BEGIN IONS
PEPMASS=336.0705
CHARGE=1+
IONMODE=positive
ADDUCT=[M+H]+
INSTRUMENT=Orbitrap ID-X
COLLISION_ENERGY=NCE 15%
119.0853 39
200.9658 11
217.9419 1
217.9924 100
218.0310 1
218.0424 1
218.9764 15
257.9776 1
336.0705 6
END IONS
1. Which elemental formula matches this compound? C15H18BrN3O
2. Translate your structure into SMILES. Cc1ccc(C(C)NC(=O)c2nn(C)c(C)c2Br)cc1
